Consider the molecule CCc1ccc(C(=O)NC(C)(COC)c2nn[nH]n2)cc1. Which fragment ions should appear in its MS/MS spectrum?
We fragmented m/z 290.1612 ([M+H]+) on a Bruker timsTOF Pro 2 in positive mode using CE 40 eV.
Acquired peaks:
mz,intensity
133.0652,100
105.0703,38
79.0550,14
103.0547,12
77.0391,7
Ion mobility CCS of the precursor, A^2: 170.5
